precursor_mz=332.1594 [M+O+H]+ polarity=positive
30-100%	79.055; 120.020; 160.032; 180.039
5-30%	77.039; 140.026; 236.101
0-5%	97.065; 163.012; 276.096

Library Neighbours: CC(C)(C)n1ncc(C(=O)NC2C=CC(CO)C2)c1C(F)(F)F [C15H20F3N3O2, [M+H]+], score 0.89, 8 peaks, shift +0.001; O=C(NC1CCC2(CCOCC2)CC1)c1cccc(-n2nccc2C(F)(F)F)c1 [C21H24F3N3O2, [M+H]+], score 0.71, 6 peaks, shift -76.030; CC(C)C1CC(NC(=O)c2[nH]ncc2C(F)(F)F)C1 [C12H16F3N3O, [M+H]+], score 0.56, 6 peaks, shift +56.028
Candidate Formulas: C13H25F3NO2P (-0.9 ppm), C17H21N3O3 (-3.4 ppm), C9H23ClFN7O2 (-4.3 ppm), C10H27ClN5O2P (-6.0 ppm); 32 CHNOPSFCl formulas within 10 ppm
Formula: C17H21N3O3
Diagnostic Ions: 77.039 = phenyl
Smiles: CCc1ccc(-c2noc(CN3CCCCC(O)C3=O)n2)cc1
Instrument: Bruker timsTOF Pro 2
Collision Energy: 20/40/60 eV combined
Ccs: 173.7
